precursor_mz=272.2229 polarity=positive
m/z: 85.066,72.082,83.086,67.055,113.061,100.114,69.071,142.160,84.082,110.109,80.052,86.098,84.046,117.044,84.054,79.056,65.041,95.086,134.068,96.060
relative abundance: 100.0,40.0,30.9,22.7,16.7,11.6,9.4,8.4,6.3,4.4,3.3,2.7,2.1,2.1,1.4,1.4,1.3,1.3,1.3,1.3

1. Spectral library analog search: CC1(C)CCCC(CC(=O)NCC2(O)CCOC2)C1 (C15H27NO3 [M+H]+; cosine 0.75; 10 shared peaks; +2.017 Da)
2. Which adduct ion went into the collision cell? [M+H]+
3. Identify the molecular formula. C15H29NO3
4. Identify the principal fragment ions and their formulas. 85.066 C5H9O+; 83.086 C6H11+; 72.082 C4H10N+
5. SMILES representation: CC(C)C(CO)C(NC(=O)C1CCCOC1)C(C)C
6. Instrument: Bruker timsTOF Pro 2
7. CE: 60 eV
8. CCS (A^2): 163.1
